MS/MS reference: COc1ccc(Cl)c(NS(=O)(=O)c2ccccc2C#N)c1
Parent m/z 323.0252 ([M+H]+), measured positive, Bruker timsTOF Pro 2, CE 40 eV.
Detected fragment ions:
93.0587 9
127.0193 10
128.0260 16
129.0111 100
156.0217 7
157.0295 67
CCS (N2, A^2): 162.3
